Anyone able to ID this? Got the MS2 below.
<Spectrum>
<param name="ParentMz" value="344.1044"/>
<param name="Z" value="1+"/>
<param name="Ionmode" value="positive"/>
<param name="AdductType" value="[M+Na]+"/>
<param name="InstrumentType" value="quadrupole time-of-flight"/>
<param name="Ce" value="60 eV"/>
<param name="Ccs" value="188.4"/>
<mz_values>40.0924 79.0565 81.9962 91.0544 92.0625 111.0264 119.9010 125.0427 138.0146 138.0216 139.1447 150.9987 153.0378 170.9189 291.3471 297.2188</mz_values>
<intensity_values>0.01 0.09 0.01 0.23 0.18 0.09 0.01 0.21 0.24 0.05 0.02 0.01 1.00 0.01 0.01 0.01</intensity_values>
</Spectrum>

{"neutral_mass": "321.1147", "precursor_ion": "C15H19N3NaO3S+", "fragments": "153.0378 C8H9OS+, 125.0427 C7H9S+, 111.0264 C6H7S+", "formula": "C15H19N3O3S", "rdbe": "8", "groups": "amide, thiophene", "smiles": "CCc1sc(C(=O)NC2(c3ncon3)CCOCC2)cc1C"}
